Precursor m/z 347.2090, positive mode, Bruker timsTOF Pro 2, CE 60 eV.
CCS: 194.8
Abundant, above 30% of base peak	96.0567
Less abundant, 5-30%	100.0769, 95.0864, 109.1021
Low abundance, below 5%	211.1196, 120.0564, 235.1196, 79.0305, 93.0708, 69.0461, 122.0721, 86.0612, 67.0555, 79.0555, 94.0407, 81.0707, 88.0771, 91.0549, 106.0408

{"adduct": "[M+H]+", "precursor_ion": "C18H27N4O3+", "formula": "C18H26N4O3", "rdbe": "8", "smiles": "O=C(CC1CC2CCC1C2)Nc1ccn(CC(=O)N2CCOCC2)n1"}
